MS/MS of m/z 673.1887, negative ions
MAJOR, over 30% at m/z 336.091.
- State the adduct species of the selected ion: [2M-H]-
- Provide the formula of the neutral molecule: C16H19NO5S
- In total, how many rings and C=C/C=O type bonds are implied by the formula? 8
- MS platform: Bruker timsTOF Pro 2
- CE: 20 eV
- Collision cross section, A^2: 237.8
